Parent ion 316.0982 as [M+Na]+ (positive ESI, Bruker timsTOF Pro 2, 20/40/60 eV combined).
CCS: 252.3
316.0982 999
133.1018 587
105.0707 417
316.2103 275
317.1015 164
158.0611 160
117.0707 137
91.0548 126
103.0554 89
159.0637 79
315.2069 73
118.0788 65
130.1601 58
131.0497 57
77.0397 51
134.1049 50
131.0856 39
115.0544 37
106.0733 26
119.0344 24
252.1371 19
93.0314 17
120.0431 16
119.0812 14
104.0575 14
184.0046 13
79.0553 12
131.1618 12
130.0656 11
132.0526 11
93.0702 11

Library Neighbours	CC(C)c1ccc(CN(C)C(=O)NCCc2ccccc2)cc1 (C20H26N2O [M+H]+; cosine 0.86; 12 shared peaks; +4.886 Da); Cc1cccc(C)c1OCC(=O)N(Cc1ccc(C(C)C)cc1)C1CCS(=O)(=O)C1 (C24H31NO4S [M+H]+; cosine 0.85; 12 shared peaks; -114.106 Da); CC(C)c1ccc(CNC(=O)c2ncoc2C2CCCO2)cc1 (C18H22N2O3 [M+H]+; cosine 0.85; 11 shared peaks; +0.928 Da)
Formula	C15H19NO3S
Precursor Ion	C15H19NNaO3S+
Diagnostic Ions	91.0548 = benzyl/tropylium, 77.0397 = phenyl
Smiles	Cc1cc(CS(=O)(=O)Cc2ccc(C(C)C)cc2)no1
